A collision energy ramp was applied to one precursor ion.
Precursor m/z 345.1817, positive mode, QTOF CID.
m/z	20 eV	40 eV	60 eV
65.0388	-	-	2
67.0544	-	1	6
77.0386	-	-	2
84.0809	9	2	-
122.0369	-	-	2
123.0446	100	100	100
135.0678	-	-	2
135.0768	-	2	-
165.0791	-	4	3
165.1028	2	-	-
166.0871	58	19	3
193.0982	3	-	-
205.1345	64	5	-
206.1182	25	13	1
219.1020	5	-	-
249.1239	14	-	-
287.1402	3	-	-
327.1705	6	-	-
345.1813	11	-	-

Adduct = [M+H]+
Formula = C19H24N2O4
Smiles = Cc1cc(C)c(C(=O)NCCN(C(=O)c2oc(C)cc2C)C2CC2)o1
